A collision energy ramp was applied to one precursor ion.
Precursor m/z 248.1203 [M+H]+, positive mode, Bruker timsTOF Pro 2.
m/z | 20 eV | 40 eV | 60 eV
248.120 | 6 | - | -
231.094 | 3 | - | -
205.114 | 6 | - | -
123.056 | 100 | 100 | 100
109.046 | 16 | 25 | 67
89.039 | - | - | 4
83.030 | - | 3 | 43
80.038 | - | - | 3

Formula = C13H14FN3O
Smiles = Cc1cc(C(=O)NCc2cccc(F)c2)nn1C
